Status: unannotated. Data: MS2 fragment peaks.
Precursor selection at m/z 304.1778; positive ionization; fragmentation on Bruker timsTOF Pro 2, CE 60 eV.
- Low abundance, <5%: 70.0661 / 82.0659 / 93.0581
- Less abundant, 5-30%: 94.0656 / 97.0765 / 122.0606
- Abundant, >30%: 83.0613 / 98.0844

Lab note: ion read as [M+H]+, so M = 304.1778 - 1.0073 = 303.1705 Da.
Of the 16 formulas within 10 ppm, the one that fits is C15H21N5O2 (+3.3 ppm, RDBE 8).
Observed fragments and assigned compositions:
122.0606 C7H8NO+, loss of C8H14N4O
98.0844 C5H10N2+, loss of C10H12N3O2
97.0765 C5H9N2+, loss of C10H13N3O2
94.0656 C6H8N+, loss of C9H14N4O2
83.0613 C4H7N2+, loss of C11H15N3O2
70.0661 C4H8N+, loss of C11H14N4O2
Rough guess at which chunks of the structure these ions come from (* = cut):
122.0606 *Cc1nc(C)ccc1O
98.0844 *C1CN(*)CCN1C
97.0765 *C1CN(*)CCN1C
94.0656 *c1ccc(C)nc1*
The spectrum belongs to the C15H21N5O2 compound Cc1noc(C2CN(Cc3nc(C)ccc3O)CCN2C)n1.
